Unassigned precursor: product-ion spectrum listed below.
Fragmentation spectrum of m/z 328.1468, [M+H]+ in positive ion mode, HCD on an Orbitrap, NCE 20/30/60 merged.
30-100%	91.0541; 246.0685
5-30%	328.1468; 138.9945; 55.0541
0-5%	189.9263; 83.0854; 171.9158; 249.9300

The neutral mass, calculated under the [M+H]+ assumption, is 328.1468 - 1.0073 = 327.1395 Da.
Taking C20H22ClNO from the 22 candidates at 5 ppm (+1.6 ppm error, RDBE 10).
Observed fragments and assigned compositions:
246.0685 C14H13ClNO+, loss of C6H10
138.9945 C7H4ClO+, loss of C13H19N
91.0541 C7H7+, loss of C13H16ClNO; benzyl/tropylium
55.0541 C4H7+, loss of C16H16ClNO
The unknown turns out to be FPS-ZM1; its formula is C20H22ClNO and its SMILES is O=C(c1ccc(Cl)cc1)N(Cc1ccccc1)C1CCCCC1.
